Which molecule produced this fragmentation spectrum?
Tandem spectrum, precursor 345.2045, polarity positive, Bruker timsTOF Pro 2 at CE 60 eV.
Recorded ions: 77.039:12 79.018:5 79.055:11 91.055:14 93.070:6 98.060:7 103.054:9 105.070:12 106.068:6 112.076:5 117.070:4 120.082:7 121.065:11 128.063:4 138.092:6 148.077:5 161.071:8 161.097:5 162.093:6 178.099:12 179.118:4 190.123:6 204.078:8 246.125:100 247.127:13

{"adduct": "[M+H]+", "formula": "C17H24N6O2", "smiles": "Cc1nccn1CCCC(=O)N1CCCC(c2cc(C(N)=O)[nH]n2)C1"}
